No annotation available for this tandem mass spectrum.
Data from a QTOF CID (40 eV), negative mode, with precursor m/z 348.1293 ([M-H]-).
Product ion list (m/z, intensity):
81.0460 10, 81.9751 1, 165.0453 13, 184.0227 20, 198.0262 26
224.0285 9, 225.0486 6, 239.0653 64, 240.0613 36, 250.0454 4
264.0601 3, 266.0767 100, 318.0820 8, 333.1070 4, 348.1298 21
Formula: C19H19N5S
Smiles: Cc1nc(NC(C)c2ccnn2C)c2cc(-c3ccccc3)sc2n1
